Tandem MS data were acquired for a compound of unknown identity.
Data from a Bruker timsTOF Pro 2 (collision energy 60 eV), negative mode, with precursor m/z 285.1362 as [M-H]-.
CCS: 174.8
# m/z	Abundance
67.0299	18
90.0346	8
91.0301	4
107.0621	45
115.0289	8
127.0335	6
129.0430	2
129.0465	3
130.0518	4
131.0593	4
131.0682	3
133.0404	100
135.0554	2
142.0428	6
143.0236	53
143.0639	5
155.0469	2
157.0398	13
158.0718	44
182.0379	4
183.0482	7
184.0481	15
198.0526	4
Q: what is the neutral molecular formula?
C15H18N4O2
SMILES:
CC(C)N(C)C(=O)C(=O)Nc1cccc(-n2ccnc2)c1
